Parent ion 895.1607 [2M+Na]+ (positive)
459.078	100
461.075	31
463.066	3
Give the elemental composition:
C20H21ClN2O5S
Instrument:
Bruker timsTOF Pro 2
Collision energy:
60 eV
Collision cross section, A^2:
282.3
